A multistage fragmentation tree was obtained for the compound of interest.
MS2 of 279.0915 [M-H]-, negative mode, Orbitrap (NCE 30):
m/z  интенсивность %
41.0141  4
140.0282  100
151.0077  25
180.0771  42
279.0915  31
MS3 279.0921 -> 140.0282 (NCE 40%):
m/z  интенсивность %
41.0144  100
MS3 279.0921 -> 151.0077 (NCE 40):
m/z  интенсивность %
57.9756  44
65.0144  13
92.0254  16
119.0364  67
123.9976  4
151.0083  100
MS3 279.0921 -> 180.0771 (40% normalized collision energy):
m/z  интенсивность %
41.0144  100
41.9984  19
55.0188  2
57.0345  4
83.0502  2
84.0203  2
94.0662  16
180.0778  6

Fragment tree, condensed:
C12H15N4O2S- -(C7H9NO2)-> C5H6N3S-
C12H15N4O2S- -(C7H12O2)-> C5H3N4S-
1. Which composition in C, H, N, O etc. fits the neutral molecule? C12H16N4O2S
2. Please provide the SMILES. O=C(Nc1nc(C2CC2)ns1)N1CCC2(O)CC2C1
3. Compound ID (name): rac-(1R,6R)-N-(3-cyclopropyl-1,2,4-thiadiazol-5-yl)-6-hydroxy-3-azabicyclo[4.1.0]heptane-3-carboxamide
